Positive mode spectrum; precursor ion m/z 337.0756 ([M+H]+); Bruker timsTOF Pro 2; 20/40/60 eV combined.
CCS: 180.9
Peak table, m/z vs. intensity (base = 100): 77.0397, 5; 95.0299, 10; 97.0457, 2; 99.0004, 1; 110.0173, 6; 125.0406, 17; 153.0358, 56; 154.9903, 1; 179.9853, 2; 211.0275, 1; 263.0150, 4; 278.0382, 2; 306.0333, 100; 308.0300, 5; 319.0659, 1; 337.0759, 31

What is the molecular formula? C16H14ClFN2O3
Groups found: amide; methoxy; benzene ring; aryl fluoride; aryl chloride
What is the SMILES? CNC(=O)c1cc(NC(=O)c2ccc(F)c(OC)c2)ccc1Cl
